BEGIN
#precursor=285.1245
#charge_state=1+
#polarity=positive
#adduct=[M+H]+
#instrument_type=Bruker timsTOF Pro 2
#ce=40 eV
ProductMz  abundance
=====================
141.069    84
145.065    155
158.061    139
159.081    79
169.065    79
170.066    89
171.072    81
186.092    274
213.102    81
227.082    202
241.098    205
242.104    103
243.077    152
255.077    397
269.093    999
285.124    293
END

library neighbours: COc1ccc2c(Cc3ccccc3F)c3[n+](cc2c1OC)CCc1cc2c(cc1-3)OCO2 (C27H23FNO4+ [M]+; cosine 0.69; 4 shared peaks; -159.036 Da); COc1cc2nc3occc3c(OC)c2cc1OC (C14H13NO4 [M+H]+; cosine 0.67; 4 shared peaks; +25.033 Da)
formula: C16H16N2O3
groups: methoxy; benzene ring; pyrimidine
smiles: COc1c[nH]c(C=Cc2ccc3c(c2)CC(C)O3)nc1=O
